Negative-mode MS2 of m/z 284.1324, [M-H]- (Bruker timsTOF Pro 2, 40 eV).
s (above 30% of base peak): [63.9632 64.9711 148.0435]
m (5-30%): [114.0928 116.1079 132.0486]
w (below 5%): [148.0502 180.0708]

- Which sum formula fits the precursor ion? C14H22NO3S-
- Peak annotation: 148.0435 C5H10NO2S-; 132.0486 C5H10NOS-; 114.0928 C6H12NO-; 64.9711 HO2S-; 63.9632 O2S-
- what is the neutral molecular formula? C14H23NO3S
- What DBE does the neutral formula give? 4
- Connectivity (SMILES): Cc1ccccc1CS(=O)(=O)NC(CO)CC(C)C
- Compound: N-(1-hydroxy-4-methylpentan-2-yl)-1-(2-methylphenyl)methanesulfonamide
